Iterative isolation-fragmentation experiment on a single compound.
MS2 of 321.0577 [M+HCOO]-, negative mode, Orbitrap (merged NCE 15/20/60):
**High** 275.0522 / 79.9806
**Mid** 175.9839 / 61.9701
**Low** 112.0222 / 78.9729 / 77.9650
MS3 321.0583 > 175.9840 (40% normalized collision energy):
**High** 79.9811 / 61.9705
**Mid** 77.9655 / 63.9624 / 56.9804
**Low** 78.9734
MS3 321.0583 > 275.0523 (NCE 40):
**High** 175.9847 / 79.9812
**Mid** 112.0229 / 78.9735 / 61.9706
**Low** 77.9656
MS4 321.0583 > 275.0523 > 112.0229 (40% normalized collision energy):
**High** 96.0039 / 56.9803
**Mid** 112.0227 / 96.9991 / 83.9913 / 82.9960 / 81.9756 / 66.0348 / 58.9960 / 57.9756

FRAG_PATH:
C11H17N2O5S2- -(C6H11NO3)-> C5H6NO2S2-
C11H17N2O5S2- -(CH2O2)-> C10H15N2O3S2- -(C5H9NO3S)-> C5H6NS-
FORMULA: C10H16N2O3S2
SMILES: CCC(C)NC(=O)c1cc(S(N)(=O)=O)c(C)s1
